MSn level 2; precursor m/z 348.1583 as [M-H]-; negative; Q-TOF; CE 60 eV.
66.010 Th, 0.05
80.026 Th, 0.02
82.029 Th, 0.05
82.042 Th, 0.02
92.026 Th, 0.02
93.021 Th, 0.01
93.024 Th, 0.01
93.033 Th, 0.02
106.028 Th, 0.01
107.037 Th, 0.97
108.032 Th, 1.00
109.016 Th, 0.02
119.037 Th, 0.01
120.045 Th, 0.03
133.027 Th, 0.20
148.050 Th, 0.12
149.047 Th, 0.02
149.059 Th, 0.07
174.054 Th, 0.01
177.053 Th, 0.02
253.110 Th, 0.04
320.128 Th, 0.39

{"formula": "C18H19N7O", "fragments": "320.128 C16H14N7O-, 253.110 C14H13N4O-, 149.059 C5H5N6-, 133.027 C4HN6-, 107.037 C4H3N4-, 66.010 C2N3-", "groups": "amide, benzene ring", "smiles": "n1nc[nH]c1-n1nc(C(=O)N2Cc3ccccc3C3(CCC3)C2)nc1C"}
